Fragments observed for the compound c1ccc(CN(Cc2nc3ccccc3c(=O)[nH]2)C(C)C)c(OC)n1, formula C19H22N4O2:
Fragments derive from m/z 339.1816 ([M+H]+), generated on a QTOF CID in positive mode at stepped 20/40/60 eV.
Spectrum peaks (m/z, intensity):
#Mass | Relative intensity | label
65.0399 | 3 | C5H5+
78.0348 | 2 | C5H4N+
92.0502 | 89 | C6H6N+
94.0659 | 15 | C6H8N+
122.0607 | 100 | C7H8NO+
147.0560 | 3 | C8H7N2O+
174.0671 | 3 | C9H8N3O+
193.1343 | 39 | C11H17N2O+
216.1139 | 7 | C12H14N3O+
268.1086 | 2 | 
339.1822 | 57 | C19H23N4O2+
Collision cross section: 175.9
